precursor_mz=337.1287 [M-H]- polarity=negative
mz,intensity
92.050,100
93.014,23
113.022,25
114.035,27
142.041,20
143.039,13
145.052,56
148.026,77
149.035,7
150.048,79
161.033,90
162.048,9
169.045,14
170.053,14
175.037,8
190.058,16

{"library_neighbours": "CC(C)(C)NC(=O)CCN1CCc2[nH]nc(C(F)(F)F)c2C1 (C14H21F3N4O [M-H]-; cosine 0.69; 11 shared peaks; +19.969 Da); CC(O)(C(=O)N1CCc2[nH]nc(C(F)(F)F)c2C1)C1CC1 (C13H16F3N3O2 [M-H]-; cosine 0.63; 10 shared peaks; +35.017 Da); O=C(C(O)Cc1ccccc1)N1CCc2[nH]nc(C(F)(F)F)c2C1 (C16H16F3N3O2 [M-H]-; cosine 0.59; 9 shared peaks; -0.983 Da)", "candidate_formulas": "C16H17F3N4O (+1.6 ppm), C14H22N6S2 (+3.7 ppm), C12H23ClF4N2O2 (-7.2 ppm); 57 CHNOPSFCl formulas within 10 ppm", "formula": "C16H17F3N4O", "rdbe": "9", "smiles": "O=C(CCN1CCc2[nH]nc(C(F)(F)F)c2C1)Nc1ccccc1", "instrument": "Bruker timsTOF Pro 2", "collision_energy": "60 eV", "ccs": "175.7"}
